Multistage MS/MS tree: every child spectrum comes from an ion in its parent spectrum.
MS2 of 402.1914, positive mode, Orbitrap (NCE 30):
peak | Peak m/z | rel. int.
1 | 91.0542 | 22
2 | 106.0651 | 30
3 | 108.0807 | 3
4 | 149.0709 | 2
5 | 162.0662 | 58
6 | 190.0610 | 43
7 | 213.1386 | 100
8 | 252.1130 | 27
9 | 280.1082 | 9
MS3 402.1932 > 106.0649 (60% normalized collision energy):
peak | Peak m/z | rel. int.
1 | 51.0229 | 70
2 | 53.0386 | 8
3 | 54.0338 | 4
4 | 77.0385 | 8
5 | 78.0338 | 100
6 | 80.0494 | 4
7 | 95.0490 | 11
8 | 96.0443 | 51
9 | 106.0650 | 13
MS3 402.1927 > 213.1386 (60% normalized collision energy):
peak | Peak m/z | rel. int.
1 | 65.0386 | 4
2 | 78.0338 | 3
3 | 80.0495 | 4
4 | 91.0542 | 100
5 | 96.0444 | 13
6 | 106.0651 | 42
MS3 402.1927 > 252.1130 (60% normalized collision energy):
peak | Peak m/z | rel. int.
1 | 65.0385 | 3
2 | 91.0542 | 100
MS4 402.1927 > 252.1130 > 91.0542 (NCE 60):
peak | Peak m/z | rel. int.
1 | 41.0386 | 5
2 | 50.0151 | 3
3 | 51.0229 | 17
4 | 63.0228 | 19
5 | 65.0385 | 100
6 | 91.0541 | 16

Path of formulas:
C23H24N5O2+ -(C16H16N4O2)-> C7H8N+
C23H24N5O2+ -(C9H7N3O2)-> C14H17N2+
{"adduct": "[M+H]+", "formula": "C23H23N5O2", "smiles": "Cc1nc2cc[nH]n2c(=O)c1CC(=O)N(Cc1ccccc1)C(C)c1ccccn1"}
